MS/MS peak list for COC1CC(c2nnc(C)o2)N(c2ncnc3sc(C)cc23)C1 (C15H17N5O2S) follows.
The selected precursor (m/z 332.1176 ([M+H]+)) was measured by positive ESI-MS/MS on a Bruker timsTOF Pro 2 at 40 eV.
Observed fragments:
HIGH, above 30% of base peak: 190.045; 192.024; 207.047; 216.060; 222.071; 248.086
MID, 5-30%: 149.018; 150.025; 178.045; 180.036; 195.059; 332.118
